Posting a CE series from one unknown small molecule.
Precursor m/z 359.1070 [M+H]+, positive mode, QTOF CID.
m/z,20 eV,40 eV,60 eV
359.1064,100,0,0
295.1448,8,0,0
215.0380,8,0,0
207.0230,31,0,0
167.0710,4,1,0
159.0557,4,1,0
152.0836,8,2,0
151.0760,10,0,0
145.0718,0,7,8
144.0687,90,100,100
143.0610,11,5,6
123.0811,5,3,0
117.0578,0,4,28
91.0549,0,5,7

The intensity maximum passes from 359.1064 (C18H19N2O4S+) at low energy to 144.0687 (C9H8N2+) at high energy.
{"formula": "C18H18N2O4S", "smiles": "COc1cc(S(=O)(=O)Nc2cccc3cccnc23)c(OC)cc1C"}
